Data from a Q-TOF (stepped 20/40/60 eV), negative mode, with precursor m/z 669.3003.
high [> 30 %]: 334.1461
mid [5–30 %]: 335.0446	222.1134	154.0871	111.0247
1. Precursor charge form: [2M-H]-
2. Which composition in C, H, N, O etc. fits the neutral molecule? C18H22FNO4
3. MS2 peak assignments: 334.1461 C18H21FNO4-, 222.1134 C12H16NO3-, 154.0871 C8H12NO2-, 111.0247 C6H4FO-
4. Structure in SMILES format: O=C(O)C1CC12CCN(C(=O)CCCOc1cccc(F)c1)CC2
5. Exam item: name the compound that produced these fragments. 6-[4-(3-fluorophenoxy)butanoyl]-6-azaspiro[2.5]octane-1-carboxylic acid
